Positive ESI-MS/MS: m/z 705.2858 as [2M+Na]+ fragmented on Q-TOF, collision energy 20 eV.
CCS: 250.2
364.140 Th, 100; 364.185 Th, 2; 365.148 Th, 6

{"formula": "C17H19N5O3"}
